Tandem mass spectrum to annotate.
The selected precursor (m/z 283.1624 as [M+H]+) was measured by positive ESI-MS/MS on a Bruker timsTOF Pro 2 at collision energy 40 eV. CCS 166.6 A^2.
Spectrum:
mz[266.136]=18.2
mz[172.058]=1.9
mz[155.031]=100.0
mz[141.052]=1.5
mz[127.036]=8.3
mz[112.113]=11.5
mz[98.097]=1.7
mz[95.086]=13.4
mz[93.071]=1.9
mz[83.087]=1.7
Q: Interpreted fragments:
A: 266.136 C15H18F2NO+, 155.031 C8H5F2O+, 127.036 C7H5F2+, 112.113 C7H14N+, 95.086 C7H11+
Q: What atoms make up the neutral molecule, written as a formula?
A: C15H20F2N2O
Q: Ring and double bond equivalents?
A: 6
Q: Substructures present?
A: amide, primary amine, benzene ring, piperidine, aryl fluoride
Q: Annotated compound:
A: 1-[1-(2,5-difluoro-4-methylbenzoyl)-3-methylpiperidin-2-yl]methanamine
Q: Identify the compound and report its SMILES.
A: C1CCC(C)C(CN)N1C(=O)c1cc(F)c(C)cc1F
